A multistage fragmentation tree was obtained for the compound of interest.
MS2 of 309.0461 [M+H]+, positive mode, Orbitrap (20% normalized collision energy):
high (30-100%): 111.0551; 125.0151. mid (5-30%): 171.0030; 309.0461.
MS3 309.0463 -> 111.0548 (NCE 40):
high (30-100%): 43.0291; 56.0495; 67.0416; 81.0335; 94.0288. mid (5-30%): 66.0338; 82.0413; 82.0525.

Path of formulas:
C14H14ClN2O2S+ -(C9H7ClOS)-> C5H7N2O+
Q: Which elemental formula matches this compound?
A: C14H13ClN2O2S
Q: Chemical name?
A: 2-[(2-chlorobenzyl)sulfanyl]-N'-(2-furylmethylene)acetohydrazide
Q: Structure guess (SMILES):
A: O=C(CSCc1ccccc1Cl)NN=Cc1ccco1
